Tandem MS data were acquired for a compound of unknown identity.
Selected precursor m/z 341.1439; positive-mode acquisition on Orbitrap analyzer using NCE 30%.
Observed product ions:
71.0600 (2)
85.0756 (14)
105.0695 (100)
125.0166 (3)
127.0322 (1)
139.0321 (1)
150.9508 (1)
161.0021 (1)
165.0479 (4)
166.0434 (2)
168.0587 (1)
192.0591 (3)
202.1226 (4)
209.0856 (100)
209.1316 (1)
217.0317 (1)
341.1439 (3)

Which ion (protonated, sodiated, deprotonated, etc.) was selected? [M+H]+
Chemical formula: C18H20N4OS
Propose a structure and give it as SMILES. C1CN(c2snc(C)c2C#N)CCN1C(=O)Cc1ccc(C)cc1
